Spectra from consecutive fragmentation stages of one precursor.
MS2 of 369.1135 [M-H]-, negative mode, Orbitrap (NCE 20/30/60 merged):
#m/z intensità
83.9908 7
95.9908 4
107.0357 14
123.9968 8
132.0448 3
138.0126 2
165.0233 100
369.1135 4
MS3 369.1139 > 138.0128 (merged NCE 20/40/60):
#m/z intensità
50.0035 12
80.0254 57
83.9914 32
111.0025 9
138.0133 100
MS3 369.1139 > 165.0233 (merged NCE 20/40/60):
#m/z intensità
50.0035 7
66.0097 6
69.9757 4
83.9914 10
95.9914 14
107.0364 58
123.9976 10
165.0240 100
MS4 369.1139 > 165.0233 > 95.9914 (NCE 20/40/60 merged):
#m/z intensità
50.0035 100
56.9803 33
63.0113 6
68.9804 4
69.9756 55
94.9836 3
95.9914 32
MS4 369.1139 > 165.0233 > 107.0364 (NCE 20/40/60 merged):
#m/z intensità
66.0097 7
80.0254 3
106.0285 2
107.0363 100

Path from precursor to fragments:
C17H17N6O2S- -(C11H12N2O2)-> C6H5N4S- -(C2H2S)-> C4H3N4-
Q: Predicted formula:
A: C17H18N6O2S
Q: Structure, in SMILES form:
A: CN(C)C(=O)Cc1ccccc1NC(=O)Nc1cn[nH]c1-c1nccs1
